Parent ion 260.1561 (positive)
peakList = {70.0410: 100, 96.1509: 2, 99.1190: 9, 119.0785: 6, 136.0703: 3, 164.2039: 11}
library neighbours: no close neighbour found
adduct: [M+H]+
formula: C15H18FN3
fragments: 70.0410 C2H4N3+
smiles: CC(C)(C)c1cn(C2CCc3c(F)cccc32)nn1
instrument: Bruker timsTOF Pro 2
collision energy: stepped 20/40/60 eV
ccs: 241.4
